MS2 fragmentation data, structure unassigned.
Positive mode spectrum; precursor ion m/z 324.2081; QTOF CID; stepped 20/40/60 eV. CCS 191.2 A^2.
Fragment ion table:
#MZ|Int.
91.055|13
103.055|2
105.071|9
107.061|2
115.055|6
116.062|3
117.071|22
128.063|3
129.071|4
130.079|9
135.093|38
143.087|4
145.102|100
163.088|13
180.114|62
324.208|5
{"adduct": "[M+H]+", "formula": "C20H25N3O", "smiles": "CC1(C)CC(NC(=O)Cc2n[nH]c3c2CCCC3)c2ccccc21"}
